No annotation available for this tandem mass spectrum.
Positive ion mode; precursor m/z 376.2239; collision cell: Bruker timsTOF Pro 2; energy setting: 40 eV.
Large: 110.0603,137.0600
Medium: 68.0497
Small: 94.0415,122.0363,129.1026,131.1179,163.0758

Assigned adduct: [M+H]+. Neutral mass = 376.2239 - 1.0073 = 375.2166 Da.
Elemental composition C20H29N3O4 (+2.2 ppm, RDBE 8), picked from 40 formulas within 10 ppm.
Subformula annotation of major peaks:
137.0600 C8H9O2+, loss of C12H21N3O2
110.0603 C6H8NO+, loss of C14H22N2O3
68.0497 C4H6N+, loss of C16H24N2O4
Fragments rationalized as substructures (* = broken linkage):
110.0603 *Cc1c(C)noc1C
The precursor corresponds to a C20H29N3O4 species with structure COc1cc(CN2CCN(CCO)CC2)ccc1OCc1c(C)noc1C.
